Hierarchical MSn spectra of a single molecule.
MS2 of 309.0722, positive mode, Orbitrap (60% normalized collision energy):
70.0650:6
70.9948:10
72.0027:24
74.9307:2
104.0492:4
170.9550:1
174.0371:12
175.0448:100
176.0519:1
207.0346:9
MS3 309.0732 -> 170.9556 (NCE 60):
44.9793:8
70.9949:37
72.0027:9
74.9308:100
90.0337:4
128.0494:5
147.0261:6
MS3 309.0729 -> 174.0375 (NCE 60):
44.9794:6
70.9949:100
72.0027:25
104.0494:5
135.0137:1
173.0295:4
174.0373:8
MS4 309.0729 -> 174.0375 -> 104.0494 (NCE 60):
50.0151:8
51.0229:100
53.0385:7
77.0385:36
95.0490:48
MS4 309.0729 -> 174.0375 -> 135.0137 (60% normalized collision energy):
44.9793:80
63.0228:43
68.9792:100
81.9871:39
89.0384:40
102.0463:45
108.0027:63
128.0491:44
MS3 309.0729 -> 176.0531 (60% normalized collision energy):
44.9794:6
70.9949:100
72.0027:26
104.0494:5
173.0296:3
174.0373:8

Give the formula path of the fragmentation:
C14H17N2O2S2+ -(C4H9NO2S)-> C10H8NS+ -(C3H3)-> C7H5NS+
C14H17N2O2S2+ -(C4H7NO2S)-> C10H10NS+
{"adduct": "[M+H]+", "formula": "C14H16N2O2S2", "smiles": "Cc1csc(-c2ccc(S(=O)(=O)NC3(C)CC3)cc2)n1"}
